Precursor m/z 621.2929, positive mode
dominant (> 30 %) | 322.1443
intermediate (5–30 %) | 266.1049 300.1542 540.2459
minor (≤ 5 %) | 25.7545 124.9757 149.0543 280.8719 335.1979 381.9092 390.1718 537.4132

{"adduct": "[2M+Na]+", "formula": "C18H21NO3", "precursor_ion": "C36H42N2NaO6+", "instrument": "Bruker timsTOF Pro 2", "collision_energy": "40 eV", "ccs": "259.4"}
